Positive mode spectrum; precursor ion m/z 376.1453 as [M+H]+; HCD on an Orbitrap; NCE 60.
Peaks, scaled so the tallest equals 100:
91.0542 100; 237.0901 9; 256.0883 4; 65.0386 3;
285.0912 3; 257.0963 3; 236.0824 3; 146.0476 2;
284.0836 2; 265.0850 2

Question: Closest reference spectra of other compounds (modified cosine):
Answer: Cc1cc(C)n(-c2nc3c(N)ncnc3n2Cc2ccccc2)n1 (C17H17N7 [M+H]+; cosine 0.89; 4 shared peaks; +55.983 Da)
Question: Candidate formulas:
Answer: C22H18FN3O2 (-0.8 ppm), C15H23F5NO2P (-1.7 ppm), C24H22ClNO (-2.6 ppm), C18H27Cl2NO3 (+3.3 ppm), C15H23F2N5S2 (+4.6 ppm); 48 CHNOPSFCl formulas within 5 ppm
Question: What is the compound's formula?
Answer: C22H18FN3O2
Question: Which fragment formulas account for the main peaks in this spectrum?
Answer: 256.0883 C14H11FN3O+, 91.0542 C7H7+
Question: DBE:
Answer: 15
Question: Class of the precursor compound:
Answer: Benzodiazines
Question: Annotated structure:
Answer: Cc1cc(F)c(Nc2ncnc3cc(OCc4ccccc4)ccc23)cc1O
